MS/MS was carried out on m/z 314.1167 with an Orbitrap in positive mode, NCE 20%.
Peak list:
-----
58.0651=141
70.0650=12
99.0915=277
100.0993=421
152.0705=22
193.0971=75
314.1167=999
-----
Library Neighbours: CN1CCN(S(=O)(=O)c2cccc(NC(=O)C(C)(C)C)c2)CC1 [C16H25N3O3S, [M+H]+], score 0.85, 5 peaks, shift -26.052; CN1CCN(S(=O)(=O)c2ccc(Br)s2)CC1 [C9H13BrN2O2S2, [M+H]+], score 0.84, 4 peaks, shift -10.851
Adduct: [M+H]+
Formula: C13H19N3O4S
Precursor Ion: C13H20N3O4S+
Fragments: 100.0993 C5H12N2+; 99.0915 C5H11N2+; 58.0651 C3H8N+
Groups: ester; methoxy; tertiary amine; sulfonamide; pyridine; piperazine
Smiles: COC(=O)c1ccc(S(=O)(=O)N2CCN(C)CC2)nc1C
